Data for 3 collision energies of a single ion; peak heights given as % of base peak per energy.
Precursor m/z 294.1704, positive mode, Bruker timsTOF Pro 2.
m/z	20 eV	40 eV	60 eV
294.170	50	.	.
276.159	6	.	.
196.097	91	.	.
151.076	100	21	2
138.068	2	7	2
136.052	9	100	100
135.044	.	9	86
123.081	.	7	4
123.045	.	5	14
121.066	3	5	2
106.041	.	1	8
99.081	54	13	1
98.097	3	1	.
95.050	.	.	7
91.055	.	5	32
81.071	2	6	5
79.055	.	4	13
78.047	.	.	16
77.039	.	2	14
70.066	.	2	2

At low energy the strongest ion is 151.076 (C9H11O2+), but at high energy 136.052 (C8H8O2+) outgrows it.
Fragmented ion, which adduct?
[M+H]+
Fragment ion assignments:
196.097 C10H14NO3+; 151.076 C9H11O2+; 136.052 C8H8O2+; 135.044 C8H7O2+; 123.045 C7H7O2+; 99.081 C6H11O+; 91.055 C7H7+; 79.055 C6H7+
What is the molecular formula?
C16H23NO4
Molecular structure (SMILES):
COc1cc(C)ccc1OCC(=O)NCC1(C)CCCO1
